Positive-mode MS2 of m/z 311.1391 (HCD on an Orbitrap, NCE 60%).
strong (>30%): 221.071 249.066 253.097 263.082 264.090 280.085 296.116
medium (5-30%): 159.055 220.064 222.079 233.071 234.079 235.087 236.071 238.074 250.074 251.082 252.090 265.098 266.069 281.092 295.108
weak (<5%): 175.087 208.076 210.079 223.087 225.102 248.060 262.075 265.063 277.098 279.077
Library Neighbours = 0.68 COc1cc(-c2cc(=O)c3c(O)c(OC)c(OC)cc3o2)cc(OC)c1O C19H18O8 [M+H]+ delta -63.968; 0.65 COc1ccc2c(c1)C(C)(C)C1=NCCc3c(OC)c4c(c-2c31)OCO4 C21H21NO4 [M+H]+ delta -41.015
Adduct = [M+H]+
Formula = C18H18N2O3
Fragments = 296.116 C17H16N2O3+, 264.090 C16H12N2O2+, 263.082 C16H11N2O2+
Neutral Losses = CH3 (a methyl radical) to 296.116
Smiles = COc1ccc(-c2ccnc3c(OC)ccc(N)c23)cc1OC
Name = 4-(3,4-dimethoxyphenyl)-8-methoxy-5-quinolinylamine
